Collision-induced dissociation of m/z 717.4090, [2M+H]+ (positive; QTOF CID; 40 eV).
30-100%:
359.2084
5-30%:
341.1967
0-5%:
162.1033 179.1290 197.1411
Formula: C19H26N4O3
Structural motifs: amide; alcohol; methoxy; benzene ring
Give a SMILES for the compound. COc1cc(CC(=O)NCC2CC(c3nncn3C)CC2O)ccc1C
